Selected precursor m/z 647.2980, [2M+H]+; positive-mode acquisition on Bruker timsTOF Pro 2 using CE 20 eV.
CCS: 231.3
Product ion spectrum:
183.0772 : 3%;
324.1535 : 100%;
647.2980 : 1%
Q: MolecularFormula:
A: C13H20F3N3O3
Q: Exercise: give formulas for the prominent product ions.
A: 324.1535 C13H21F3N3O3+
